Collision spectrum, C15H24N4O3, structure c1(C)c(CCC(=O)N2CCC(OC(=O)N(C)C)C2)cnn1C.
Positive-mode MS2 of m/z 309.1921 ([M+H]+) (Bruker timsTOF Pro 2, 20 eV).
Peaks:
peakList = {70.065: 111, 109.076: 125, 151.087: 328, 159.113: 330, 220.145: 292, 222.123: 26, 309.193: 999}
Ion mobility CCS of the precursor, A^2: 170.1
